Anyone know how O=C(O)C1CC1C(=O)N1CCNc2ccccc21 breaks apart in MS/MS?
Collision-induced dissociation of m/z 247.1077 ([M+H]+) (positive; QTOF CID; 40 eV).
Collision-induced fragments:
80.051;17 (C5H6N+),85.029;15 (C4H5O2+),93.058;28 (C6H7N+),107.061;16 (C6H7N2+),118.067;23 (C8H8N+),133.077;87 (C8H9N2+)
134.085;22 (C8H10N2+),135.092;100 (C8H11N2+)
Collision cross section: 154.9
